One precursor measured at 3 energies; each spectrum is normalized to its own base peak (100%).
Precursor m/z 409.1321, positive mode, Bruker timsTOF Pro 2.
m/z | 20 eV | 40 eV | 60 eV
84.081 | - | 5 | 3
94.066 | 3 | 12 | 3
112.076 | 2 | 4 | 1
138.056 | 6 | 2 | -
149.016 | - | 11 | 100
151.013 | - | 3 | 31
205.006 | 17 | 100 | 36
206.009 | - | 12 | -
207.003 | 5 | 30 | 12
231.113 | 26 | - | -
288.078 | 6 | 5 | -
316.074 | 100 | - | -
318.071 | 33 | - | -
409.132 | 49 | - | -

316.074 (C17H15ClNO3+) is most intense at low collision energy but is overtaken by 149.016 (C9H6Cl+) at high collision energy.
1. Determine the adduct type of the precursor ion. [M+H]+
2. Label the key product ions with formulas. 316.074 C17H15ClNO3+; 231.113 C13H15N2O2+; 205.006 C11H6ClO2+; 149.016 C9H6Cl+; 94.066 C6H8N+
3. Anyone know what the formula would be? C23H21ClN2O3
4. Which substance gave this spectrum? 1-[5-(2-chlorophenyl)furan-2-carbonyl]-N-phenylpiperidine-3-carboxamide
5. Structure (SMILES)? O=C(Nc1ccccc1)C1CCCN(C(=O)c2ccc(-c3ccccc3Cl)o2)C1
